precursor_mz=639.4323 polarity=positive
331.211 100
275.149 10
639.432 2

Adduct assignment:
[2M+Na]+
Which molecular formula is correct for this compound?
C16H28N4O2
Q: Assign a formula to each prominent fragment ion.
331.211 C16H28N4NaO2+, 275.149 C14H19N4O2+
Notes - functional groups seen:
amide; alcohol
In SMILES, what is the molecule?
CC(C)(C)n1cc(C(=O)NC(CCO)C2CCCCC2)nn1
State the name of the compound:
1-tert-butyl-N-(1-cyclohexyl-3-hydroxypropyl)-1H-1,2,3-triazole-4-carboxamide
Instrument:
Bruker timsTOF Pro 2
Collision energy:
stepped 20/40/60 eV
Collision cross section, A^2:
271.3
